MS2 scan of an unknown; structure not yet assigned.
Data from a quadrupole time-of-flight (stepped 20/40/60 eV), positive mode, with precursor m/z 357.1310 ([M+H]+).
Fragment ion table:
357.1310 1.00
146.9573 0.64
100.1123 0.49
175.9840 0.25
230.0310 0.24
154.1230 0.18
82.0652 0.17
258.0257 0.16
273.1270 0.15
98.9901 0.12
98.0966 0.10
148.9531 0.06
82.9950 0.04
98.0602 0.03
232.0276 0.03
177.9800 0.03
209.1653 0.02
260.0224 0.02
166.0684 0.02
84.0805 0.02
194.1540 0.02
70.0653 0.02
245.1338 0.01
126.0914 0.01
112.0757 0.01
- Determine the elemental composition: C16H24N2O3S2
- Report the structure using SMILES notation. O=C(C1CCN(S(=O)(=O)c2cccs2)CC1)N1CCCCCC1
- Known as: 1-[1-(thiophene-2-sulfonyl)piperidine-4-carbonyl]azepane
